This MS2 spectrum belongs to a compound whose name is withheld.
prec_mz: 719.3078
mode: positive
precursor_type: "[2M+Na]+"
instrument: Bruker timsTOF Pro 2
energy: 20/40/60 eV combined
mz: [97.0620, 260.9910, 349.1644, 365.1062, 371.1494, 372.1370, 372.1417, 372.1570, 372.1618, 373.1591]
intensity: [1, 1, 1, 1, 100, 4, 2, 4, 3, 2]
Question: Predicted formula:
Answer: C20H20N4O2
Question: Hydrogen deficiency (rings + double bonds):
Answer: 13
Question: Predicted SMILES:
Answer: Cc1ccc(C)c2c(C)c(C(=O)NCc3nc4ccncc4n3C)oc12
